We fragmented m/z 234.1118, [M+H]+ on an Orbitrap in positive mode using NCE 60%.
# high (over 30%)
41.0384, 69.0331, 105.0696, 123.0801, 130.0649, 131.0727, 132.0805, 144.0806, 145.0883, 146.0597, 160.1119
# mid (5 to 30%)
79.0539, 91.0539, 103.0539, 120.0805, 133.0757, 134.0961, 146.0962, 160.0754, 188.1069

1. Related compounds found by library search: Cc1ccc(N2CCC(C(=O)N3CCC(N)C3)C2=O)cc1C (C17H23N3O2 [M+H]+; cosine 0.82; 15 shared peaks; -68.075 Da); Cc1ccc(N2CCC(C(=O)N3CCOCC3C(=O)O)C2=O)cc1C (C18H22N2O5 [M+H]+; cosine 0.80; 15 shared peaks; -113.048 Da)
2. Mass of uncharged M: 233.1052
3. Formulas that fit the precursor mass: C8H16ClN5O (+0.8 ppm), C7H16N5O2P (+1.6 ppm), C11H17F2NS (-1.9 ppm), C8H15F4NO2 (+2.7 ppm), C13H15NO3 (-2.9 ppm); 6 CHNOPSFCl formulas within 5 ppm
4. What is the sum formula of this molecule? C13H15NO3
5. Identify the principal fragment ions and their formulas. 146.0597 C9H8NO+, 145.0883 C10H11N+, 132.0805 C9H10N+, 105.0696 C8H9+, 41.0384 C3H5+
6. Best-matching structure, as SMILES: Cc1ccc(N2CCC(C(=O)O)C2=O)cc1C
7. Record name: 1-(3,4-dimethylphenyl)-2-oxopyrrolidine-3-carboxylic acid
